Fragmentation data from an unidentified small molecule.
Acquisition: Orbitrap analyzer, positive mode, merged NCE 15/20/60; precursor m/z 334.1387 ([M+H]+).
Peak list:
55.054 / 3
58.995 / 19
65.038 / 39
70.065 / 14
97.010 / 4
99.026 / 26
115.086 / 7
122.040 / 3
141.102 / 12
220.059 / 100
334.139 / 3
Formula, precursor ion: C17H21FN3OS+
Which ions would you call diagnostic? 70.065 = pyrrolinium (proline/pyrrolidine immonium)
Neutral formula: C17H20FN3OS
Identify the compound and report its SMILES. Cc1nc(-c2ccc(F)cc2)sc1C(C)NC(=O)C1CCCN1
